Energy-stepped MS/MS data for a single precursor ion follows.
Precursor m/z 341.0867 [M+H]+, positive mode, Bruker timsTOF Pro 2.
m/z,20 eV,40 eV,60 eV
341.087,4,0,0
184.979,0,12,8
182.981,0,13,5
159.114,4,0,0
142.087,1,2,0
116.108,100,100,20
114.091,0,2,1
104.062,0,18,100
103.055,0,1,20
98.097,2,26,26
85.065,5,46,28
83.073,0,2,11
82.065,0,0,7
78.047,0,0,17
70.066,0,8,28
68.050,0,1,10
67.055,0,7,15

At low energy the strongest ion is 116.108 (C6H14NO+), but at high energy 104.062 (C8H8+) outgrows it.
Q: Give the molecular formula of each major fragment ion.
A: 182.981 C8H8Br+; 116.108 C6H14NO+; 104.062 C8H8+; 103.055 C8H7+; 98.097 C6H12N+; 85.065 C5H9O+; 83.073 C5H9N+; 78.047 C6H6+
Q: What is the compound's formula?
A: C15H21BrN2O2
Q: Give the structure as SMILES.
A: CC(NC(=O)N(C)CC1CCCO1)c1ccc(Br)cc1
